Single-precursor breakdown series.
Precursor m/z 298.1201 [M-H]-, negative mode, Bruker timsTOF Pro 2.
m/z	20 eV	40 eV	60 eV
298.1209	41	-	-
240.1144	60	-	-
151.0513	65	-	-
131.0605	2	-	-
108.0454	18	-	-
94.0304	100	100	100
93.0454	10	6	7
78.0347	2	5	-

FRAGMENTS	240.1144 C14H14N3O-, 151.0513 C7H7N2O2-, 108.0454 C6H6NO-, 94.0304 C5H4NO-
FORMULA	C16H17N3O3
NAME	N-[(2R,3S)-2-(pyridin-3-yl)oxolan-3-yl]-2-(pyridin-3-yloxy)acetamide
SMILES	O=C(COc1cccnc1)NC1CCOC1c1cccnc1
